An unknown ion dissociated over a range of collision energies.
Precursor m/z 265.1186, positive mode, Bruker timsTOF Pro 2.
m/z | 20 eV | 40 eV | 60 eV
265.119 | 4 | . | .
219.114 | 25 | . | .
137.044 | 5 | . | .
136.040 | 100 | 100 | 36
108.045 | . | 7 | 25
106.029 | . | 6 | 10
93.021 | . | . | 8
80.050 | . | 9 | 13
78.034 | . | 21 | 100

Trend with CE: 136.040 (C7H6NO2+) dominant early, 78.034 (C5H4N+) dominant late.
Adduct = [M+H]+
Fragments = 219.114 C12H15N2O2+, 136.040 C7H6NO2+, 108.045 C6H6NO+, 106.029 C6H4NO+, 80.050 C5H6N+, 78.034 C5H4N+
Formula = C13H16N2O4
Smiles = c1cnc(OC)c(C(=O)NC2(C(=O)O)CCCC2)c1
